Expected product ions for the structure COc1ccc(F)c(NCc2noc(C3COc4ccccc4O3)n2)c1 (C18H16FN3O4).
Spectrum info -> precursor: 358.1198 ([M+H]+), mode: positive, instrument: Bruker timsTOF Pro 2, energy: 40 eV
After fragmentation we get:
154.0674[1.00]
176.0829[0.20]
230.0932[0.17]
135.0453[0.12]
139.0434[0.11]
164.0631[0.08]
179.0625[0.07]
196.0891[0.06]
218.0732[0.06]
177.0730[0.05]
126.0483[0.05]
167.0628[0.05]
219.0807[0.04]
152.0505[0.04]
203.0707[0.04]
161.0603[0.04]
107.0504[0.03]
326.0941[0.03]
111.0488[0.03]
200.0826[0.03]
CCS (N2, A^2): 180.5
